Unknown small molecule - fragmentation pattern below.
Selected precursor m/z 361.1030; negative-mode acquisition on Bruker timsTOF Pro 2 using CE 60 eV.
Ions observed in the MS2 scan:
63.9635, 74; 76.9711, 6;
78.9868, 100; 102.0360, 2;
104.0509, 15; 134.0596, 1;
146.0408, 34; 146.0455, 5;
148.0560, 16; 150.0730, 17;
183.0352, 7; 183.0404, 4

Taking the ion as [M-H]-, the neutral mass is 361.1030 + 1.0073 = 362.1103 Da.
Mass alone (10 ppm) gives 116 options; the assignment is C18H19FN2O3S, error +0.6 ppm, RDBE 10.
Assign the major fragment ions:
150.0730 C9H9FN-, loss of C9H9NO3S
148.0560 C9H7FN-, loss of C9H11NO3S
146.0408 C9H5FN-, loss of C9H13NO3S
104.0509 C7H6N-, loss of C11H12FNO3S
78.9868 CH3O2S-, loss of C17H15FN2O
76.9711 CHO2S-, loss of C17H17FN2O
63.9635 O2S-, loss of C18H18FN2O
Parts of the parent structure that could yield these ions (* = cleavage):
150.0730 *N1CCCc2cc(F)ccc21
148.0560 *N1CCCc2cc(F)ccc21
104.0509 *Nc1cc(*)ccc1C
78.9868 *S(C)(=O)=O
Assigned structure Cc1ccc(C(=O)N2CCCc3cc(F)ccc32)cc1NS(C)(=O)=O; molecular formula C18H19FN2O3S.
